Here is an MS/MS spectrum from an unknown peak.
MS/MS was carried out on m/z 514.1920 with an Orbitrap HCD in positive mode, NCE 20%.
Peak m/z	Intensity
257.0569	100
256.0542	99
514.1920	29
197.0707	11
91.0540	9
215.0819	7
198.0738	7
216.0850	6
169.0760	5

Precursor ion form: [M+Na]+
What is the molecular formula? C22H29N5O8
Q: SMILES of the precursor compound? CCOC(=O)C=CC(=O)N(CC(N)=O)NC(=O)C(C)NC(=O)C(C)NC(=O)OCc1ccccc1
